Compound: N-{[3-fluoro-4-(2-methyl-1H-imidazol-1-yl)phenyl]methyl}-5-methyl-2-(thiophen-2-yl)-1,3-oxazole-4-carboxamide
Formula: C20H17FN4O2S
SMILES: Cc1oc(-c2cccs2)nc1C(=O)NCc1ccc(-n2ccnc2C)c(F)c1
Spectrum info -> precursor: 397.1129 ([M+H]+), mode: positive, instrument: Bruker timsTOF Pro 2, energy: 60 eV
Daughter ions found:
190.091:100.0 148.057:72.2 232.089:54.5[C12H11FN3O+] 81.046:17.9 175.068:9.8[C10H8FN2+] 122.054:9.7 122.007:6.9 109.046:5.6[C7H6F+] 189.083:4.3[C11H10FN2+] 128.050:3.7 192.012:2.7[C9H6NO2S+] 204.094:2.6[C11H11FN3+] 108.037:2.2[C7H5F+] 136.056:2.1[C8H7FN+] 164.017:2.0[C8H6NOS+]
CCS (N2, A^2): 207.2
